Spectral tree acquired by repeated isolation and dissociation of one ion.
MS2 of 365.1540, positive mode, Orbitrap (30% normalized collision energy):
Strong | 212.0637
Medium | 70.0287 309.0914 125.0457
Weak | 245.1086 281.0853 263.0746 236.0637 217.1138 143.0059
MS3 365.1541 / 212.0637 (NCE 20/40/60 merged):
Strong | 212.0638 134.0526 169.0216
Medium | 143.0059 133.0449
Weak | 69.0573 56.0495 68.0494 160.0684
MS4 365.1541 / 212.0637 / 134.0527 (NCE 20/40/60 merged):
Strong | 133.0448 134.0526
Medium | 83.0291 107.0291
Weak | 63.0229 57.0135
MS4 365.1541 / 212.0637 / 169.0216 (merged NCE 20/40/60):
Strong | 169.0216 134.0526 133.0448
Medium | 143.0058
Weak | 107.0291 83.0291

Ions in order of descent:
C18H23ClFN4O+, minus C7H11N3O gives C11H12ClFN+, minus C2H5ClN gives C9H7F+
C18H23ClFN4O+, minus C7H11N3O gives C11H12ClFN+, minus C2H5N gives C9H7ClF+
Ion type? [M+H]+. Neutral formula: C18H22ClFN4O. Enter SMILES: CC(C)(C)n1cc(C(=O)N2CCCC2Cc2c(F)cccc2Cl)nn1.
